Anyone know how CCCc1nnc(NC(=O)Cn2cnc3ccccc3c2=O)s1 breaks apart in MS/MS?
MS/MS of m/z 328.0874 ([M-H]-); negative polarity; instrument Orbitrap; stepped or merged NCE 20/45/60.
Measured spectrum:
41.0140 25
57.9751 48
72.9860 43
141.0452 26
142.0437 180
145.0400 477
159.0556 39 C9H7N2O-
185.0348 142 C10H5N2O2-
227.0565 695
328.0863 999 C15H14N5O2S-
